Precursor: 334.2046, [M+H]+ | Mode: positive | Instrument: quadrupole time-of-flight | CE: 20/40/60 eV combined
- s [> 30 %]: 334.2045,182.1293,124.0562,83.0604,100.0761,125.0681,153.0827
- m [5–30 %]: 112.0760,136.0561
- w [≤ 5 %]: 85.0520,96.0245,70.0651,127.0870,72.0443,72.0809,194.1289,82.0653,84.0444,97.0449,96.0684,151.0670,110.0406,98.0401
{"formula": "C17H24FN5O", "smiles": "CC(NCC1OCCN(C)C1c1cncn1C)c1cncc(F)c1", "name": "[1-(5-fluoropyridin-3-yl)ethyl]({[(2S,3S)-4-methyl-3-(1-methyl-1H-imidazol-5-yl)morpholin-2-yl]methyl})amine"}
